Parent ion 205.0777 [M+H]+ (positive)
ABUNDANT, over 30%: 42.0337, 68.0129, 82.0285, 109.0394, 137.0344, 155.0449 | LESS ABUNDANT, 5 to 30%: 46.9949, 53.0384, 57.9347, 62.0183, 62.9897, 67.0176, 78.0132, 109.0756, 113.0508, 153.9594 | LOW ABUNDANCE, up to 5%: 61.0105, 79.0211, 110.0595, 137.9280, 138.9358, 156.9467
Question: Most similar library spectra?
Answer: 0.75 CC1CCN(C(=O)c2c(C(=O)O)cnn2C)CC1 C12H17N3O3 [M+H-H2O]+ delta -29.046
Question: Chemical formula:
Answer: C8H10F2N2O2
Question: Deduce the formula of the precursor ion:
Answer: C8H11F2N2O2+
Question: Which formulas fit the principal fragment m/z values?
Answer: 137.0344 C6H5N2O2+; 113.0508 C5H6FN2+; 109.0756 C6H9N2+; 109.0394 C5H5N2O+
Question: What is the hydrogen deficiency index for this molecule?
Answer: 4
Question: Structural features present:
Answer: carboxylic acid, pyrazole
Question: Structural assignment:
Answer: CCn1nc(C)c(C(=O)O)c1C(F)F
Question: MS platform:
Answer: Orbitrap ID-X
Question: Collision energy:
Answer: 60% (normalized)
